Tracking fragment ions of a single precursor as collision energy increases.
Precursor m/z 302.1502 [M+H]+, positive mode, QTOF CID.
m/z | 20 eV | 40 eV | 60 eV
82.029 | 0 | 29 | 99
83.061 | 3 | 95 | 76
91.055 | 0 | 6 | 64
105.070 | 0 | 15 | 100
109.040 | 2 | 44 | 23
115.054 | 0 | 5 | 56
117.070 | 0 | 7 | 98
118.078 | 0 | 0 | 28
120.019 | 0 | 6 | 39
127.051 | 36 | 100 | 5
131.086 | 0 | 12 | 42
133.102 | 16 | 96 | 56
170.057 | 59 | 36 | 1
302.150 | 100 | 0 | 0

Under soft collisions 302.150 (C16H20N3O3+) leads; under hard collisions 105.070 (C8H9+) leads.
1. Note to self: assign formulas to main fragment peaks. 170.057 C6H8N3O3+, 133.102 C10H13+, 131.086 C10H11+, 127.051 C5H7N2O2+, 120.019 C5H2N3O+, 118.078 C9H10+, 117.070 C9H9+, 115.054 C9H7+
2. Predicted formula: C16H19N3O3
3. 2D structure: Cc1cc(C)cc(C(C)NC(=O)c2c(C(=O)O)cnn2C)c1
